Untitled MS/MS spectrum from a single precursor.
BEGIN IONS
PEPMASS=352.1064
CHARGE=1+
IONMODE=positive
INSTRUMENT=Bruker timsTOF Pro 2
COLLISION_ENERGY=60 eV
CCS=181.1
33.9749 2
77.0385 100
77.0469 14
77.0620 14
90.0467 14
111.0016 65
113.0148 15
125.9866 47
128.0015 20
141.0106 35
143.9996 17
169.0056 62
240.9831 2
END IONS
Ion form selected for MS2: [M+H]+. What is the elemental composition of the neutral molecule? C16H18ClN3O4. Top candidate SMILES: COc1cc(C(=O)NC2COCC2Oc2cnn(C)c2)ccc1Cl.
